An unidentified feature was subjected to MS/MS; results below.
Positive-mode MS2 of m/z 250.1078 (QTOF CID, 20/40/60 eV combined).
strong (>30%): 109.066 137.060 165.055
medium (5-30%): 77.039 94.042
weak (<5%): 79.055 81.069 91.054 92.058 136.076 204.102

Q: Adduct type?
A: [M+H]+
Q: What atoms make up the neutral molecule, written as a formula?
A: C13H15NO4
Q: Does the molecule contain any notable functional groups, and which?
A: carboxylic acid; amide; methoxy; benzene ring
Q: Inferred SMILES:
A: COc1ccc(C(NC(=O)C2CC2)C(=O)O)cc1
